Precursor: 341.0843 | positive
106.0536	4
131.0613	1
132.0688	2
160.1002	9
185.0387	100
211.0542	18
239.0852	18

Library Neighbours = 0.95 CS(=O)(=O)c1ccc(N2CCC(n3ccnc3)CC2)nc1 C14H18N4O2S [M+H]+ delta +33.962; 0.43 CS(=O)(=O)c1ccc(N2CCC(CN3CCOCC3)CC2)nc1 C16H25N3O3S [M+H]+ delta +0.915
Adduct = [M+H]+
Neutral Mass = 340.0761
Candidate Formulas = C17H18F2OS2 (+0.9 ppm), C14H17ClN4O2S (+2.8 ppm), C13H17N4O3PS (+3.3 ppm); 106 CHNOPSFCl formulas within 10 ppm
Formula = C14H17ClN4O2S
Name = 2-[4-(4-chloro-1H-pyrazol-1-yl)piperidin-1-yl]-5-methanesulfonylpyridine
Smiles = CS(=O)(=O)c1ccc(N2CCC(n3cc(Cl)cn3)CC2)nc1
Instrument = Bruker timsTOF Pro 2
Collision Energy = 40 eV
Ccs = 181.9
